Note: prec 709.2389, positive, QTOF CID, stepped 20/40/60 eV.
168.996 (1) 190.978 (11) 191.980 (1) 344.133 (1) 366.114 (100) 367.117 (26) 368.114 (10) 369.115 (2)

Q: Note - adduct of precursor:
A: [2M+Na]+
Q: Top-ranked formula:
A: C19H21NO3S
Q: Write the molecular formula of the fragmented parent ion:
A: C38H42N2NaO6S2+
Q: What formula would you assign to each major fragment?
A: 366.114 C19H21NNaO3S+, 190.978 C7H4NaO3S+
Q: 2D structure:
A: CC1CN(C(=O)c2ccccc2S(=O)(=O)C(C)C)c2ccccc21
